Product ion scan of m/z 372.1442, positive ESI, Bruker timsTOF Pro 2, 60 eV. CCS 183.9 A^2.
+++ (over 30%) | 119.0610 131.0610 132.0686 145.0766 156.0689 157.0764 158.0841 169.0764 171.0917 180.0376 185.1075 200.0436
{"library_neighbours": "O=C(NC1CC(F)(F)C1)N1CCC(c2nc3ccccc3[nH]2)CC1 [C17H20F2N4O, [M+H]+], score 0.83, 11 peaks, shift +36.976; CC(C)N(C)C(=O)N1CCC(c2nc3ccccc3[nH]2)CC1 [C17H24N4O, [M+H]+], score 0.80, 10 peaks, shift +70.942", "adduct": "[M+H]+", "formula": "C19H16F3N5", "fragments": "200.0436 C8H5F3N3+; 185.1075 C12H13N2+; 180.0376 C8H4F2N3+; 171.0917 C11H11N2+; 169.0764 C11H9N2+; 157.0764 C10H9N2+; 131.0610 C8H7N2+; 119.0610 C7H7N2+", "smiles": "C1CN(c2nc(C(F)(F)F)ccc2C#N)CCC1c1nc2ccccc2[nH]1"}
